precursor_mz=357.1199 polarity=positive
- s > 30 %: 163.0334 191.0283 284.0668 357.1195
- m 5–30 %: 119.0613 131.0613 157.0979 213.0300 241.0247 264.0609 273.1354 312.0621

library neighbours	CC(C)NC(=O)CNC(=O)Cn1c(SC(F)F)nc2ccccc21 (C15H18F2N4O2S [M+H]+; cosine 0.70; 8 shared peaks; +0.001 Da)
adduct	[M+H]+
candidate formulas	C11H22Cl2N6O3 (-1.2 ppm), C15H18F2N4O2S (+2.2 ppm), C20H21ClN2S (+3.4 ppm), C9H20F4N4O4S (-4.3 ppm), C17H17ClN6O (-7.3 ppm); 102 CHNOPSFCl formulas within 10 ppm
formula	C15H18F2N4O2S
precursor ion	C15H19F2N4O2S+
fragments	284.0668 C12H12F2N3OS+; 273.1354 C14H17N4O2+; 213.0300 C9H7F2N2S+
smiles	CCNC(=O)C(C)NC(=O)Cn1c(SC(F)F)nc2ccccc21
instrument	Bruker timsTOF Pro 2
collision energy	stepped 20/40/60 eV
ccs	182.6
